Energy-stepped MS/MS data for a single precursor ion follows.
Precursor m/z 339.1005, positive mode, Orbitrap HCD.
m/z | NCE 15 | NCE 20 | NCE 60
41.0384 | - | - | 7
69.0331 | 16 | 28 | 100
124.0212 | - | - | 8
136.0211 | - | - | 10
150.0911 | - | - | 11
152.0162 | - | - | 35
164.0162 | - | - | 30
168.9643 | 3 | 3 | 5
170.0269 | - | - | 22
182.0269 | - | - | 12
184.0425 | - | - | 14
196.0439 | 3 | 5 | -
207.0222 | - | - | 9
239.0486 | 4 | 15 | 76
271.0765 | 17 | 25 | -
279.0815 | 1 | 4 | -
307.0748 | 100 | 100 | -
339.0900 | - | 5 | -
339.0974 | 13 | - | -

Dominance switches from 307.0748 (C14H15N2O4S+) to 69.0331 (C4H5O+) across the collision energy range.
adduct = [M+H]+
fragments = 307.0748 C14H15N2O4S+; 271.0765 C11H15N2O4S+; 239.0486 C10H11N2O3S+; 184.0425 C8H10NO2S+; 182.0269 C8H8NO2S+; 170.0269 C7H8NO2S+; 164.0162 C8H6NOS+; 152.0162 C7H6NOS+
formula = C15H18N2O5S
smiles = COC(=O)c1c(NC(=O)C2CC2)sc2c1CCN(C(=O)OC)C2
